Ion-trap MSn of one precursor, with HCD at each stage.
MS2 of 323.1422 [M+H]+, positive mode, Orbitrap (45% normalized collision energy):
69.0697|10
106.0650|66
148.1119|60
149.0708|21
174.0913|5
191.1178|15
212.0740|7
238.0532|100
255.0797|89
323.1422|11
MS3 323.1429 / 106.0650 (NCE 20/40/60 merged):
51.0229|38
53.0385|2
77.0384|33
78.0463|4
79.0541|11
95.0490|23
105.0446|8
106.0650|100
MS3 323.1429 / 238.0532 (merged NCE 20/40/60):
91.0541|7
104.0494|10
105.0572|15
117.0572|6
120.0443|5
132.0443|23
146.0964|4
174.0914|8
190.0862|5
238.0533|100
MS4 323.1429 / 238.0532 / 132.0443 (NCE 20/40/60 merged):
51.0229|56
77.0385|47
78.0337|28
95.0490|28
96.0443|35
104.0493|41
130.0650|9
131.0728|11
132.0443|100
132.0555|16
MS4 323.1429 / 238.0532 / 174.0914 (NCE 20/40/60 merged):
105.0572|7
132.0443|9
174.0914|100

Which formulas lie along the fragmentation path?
C16H23N2O3S+, minus C9H15NO3S gives C7H8N+
C16H23N2O3S+, minus C5H11N gives C11H12NO3S+, minus C3H6O2S gives C8H6NO+
C16H23N2O3S+, minus C5H11N gives C11H12NO3S+, minus O2S gives C11H12NO+
Neutral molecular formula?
C16H22N2O3S
Any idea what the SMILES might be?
O=C(NC1CCCC1)c1ccc(N2CCCCS2(=O)=O)cc1
